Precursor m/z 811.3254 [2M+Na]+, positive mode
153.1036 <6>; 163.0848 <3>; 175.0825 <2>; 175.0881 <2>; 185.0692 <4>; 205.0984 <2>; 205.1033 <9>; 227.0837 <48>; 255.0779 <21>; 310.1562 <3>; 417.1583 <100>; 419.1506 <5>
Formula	C18H26N4O4S
Name	N-[(1-{[3-(2-ethoxyphenyl)-1,2,4-oxadiazol-5-yl]methyl}piperidin-2-yl)methyl]methanesulfonamide
Smiles	CCOc1ccccc1-c1noc(CN2CCCCC2CNS(C)(=O)=O)n1
Instrument	Bruker timsTOF Pro 2
Collision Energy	60 eV
Ccs	264.3
